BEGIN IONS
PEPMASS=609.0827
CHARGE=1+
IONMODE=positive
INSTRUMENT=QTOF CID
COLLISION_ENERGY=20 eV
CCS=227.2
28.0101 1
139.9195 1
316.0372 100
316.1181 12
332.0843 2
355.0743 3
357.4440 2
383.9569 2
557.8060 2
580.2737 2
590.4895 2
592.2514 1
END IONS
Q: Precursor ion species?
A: [2M+Na]+
Q: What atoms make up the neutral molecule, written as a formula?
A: C12H11N3O4S
